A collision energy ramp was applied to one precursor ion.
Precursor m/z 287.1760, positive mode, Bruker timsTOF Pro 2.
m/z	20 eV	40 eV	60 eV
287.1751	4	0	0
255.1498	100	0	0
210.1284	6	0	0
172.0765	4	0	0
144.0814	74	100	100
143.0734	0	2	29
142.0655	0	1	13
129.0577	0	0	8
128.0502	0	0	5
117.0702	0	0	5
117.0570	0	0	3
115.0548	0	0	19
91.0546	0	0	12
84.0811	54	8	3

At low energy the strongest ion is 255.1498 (C16H19N2O+), but at high energy 144.0814 (C10H10N+) outgrows it.
{"adduct": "[M+H]+", "fragments": "255.1498 C16H19N2O+, 144.0814 C10H10N+, 143.0734 C10H9N+, 142.0655 C10H8N+, 115.0548 C9H7+, 84.0811 C5H10N+", "formula": "C17H22N2O2", "smiles": "Cc1ccc2c(CC(=O)NCC3(OC)CCC3)c[nH]c2c1"}
